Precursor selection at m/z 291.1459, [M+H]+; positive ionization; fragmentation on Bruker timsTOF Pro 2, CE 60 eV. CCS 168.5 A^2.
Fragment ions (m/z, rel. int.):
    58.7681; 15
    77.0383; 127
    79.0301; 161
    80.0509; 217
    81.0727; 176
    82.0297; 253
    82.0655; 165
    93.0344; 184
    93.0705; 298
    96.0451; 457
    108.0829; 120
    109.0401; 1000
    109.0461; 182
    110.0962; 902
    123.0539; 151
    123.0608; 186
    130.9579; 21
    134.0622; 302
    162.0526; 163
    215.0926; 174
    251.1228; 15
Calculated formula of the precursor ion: C14H19N4O3+
Determine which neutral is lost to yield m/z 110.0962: C7H7N3O3
Q: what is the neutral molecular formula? C14H18N4O3
Unsaturation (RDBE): 8
Write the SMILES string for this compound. COc1cnc(C(=O)NC2CC(=O)N(C3CC3C)C2)nc1
